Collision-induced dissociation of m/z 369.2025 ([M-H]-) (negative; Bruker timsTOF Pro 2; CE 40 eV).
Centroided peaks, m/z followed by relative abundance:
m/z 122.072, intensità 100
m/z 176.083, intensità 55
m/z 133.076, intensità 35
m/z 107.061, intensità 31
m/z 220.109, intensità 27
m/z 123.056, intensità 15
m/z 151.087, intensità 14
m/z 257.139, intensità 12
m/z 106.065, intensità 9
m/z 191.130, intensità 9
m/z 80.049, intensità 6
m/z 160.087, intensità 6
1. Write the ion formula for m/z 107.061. C6H7N2-
2. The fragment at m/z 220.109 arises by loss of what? C8H11N3
3. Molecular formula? C19H26N6O2
4. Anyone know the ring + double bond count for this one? 10
5. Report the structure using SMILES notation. Cc1cc(N2CCN(C(=O)c3n[nH]c4c3CC(C)OC4C)CC2)nc(C)n1
